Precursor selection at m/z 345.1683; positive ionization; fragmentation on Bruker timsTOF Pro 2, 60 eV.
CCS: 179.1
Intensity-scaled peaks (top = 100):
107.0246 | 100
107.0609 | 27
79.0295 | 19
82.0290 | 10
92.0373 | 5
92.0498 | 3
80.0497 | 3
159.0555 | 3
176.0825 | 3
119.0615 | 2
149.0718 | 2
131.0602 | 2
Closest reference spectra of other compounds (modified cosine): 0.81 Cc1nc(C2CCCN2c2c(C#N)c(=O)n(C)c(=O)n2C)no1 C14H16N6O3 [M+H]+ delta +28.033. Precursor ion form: [M+H]+. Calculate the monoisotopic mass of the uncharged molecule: 344.1597. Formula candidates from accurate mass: C16H20N6O3 (+3.9 ppm), C12H25FN2O8 (+4.4 ppm), C16H23ClF2N4 (+9.0 ppm), C10H25FN6O4S (-9.2 ppm); 57 CHNOPSFCl formulas within 10 ppm. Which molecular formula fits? C16H20N6O3. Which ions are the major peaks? 107.0609 C6H7N2+, 107.0246 C5H3N2O+, 92.0373 C5H4N2+, 82.0290 C4H4NO+, 79.0295 C4H3N2+. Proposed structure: CC(C)c1nc(C2CCCN2c2c(C#N)c(=O)n(C)c(=O)n2C)no1.
